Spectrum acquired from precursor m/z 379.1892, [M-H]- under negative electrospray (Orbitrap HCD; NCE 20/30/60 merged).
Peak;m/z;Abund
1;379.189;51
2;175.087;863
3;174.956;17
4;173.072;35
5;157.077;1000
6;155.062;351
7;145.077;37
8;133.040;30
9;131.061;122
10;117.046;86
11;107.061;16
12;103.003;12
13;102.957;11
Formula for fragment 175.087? C10H11N2O-. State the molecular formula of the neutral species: C20H24N6O2. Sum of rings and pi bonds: 12. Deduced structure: O=C(Nc1ccccc1N1CCCC1=O)NC1CCCN(c2ncccn2)C1.
